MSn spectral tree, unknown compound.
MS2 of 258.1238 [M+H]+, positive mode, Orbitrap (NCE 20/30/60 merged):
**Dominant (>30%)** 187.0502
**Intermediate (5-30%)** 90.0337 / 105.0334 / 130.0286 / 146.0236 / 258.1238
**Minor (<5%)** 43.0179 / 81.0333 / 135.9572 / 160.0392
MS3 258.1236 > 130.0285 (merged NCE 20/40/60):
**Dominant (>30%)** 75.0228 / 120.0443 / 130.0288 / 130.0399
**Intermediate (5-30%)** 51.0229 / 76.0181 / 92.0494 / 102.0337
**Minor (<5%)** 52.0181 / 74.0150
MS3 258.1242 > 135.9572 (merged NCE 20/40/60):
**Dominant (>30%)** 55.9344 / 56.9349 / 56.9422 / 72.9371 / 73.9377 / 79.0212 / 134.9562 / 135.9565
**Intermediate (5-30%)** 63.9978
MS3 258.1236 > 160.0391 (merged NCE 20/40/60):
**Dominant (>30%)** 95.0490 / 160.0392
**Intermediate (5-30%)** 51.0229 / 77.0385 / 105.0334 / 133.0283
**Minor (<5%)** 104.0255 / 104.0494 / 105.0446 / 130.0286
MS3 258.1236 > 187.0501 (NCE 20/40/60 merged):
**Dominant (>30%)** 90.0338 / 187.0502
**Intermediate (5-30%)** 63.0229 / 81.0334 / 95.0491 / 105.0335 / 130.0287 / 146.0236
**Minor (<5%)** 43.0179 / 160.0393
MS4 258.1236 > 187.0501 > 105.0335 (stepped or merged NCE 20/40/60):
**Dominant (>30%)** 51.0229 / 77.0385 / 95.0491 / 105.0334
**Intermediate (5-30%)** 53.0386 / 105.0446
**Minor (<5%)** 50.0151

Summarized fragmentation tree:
C14H16N3O2+ -(C6H12N2O)-> C8H4NO+
C14H16N3O2+ -(C4H9N)-> C10H7N2O2+ -(C3H2N2O)-> C7H5O+
{"formula": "C14H15N3O2", "smiles": "Cc1nnc(-c2ccccc2C(=O)N2CCCC2)o1"}
